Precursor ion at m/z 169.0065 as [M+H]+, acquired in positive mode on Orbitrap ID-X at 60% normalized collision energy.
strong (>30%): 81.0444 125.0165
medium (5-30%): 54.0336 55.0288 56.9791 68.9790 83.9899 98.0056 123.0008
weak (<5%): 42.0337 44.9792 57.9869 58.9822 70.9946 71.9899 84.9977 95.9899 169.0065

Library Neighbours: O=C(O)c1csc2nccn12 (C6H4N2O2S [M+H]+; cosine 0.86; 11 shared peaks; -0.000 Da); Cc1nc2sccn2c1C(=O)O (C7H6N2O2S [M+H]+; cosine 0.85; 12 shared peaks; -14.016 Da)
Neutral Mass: 167.9993
Formula: C6H4N2O2S
Precursor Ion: C6H5N2O2S+
Fragments: 125.0165 C5H5N2S+; 123.0008 C5H3N2S+
Name: IMIDAZO[2,1-B]THIAZOLE-2-CARBOXYLIC ACID
Smiles: O=C(O)c1cn2ccnc2s1
